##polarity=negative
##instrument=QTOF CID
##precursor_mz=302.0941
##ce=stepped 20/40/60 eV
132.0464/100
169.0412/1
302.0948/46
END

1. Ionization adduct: [M-H]-
2. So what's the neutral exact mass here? 303.1008
3. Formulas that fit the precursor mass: C18H13N3O2 (+2.0 ppm), C10H23ClFN3S2 (+2.6 ppm), C8H11F2N9O2 (+3.3 ppm), C13H13F4N3O (+6.3 ppm), C11H18FN5S2 (+8.6 ppm); 45 CHNOPSFCl formulas within 10 ppm
4. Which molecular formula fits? C18H13N3O2
5. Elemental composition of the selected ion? C18H12N3O2-
6. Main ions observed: 132.0464 C8H6NO-
7. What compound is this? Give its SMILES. Cc1ccc2oc(C(=O)Nc3cccc4cnccc34)cc2n1
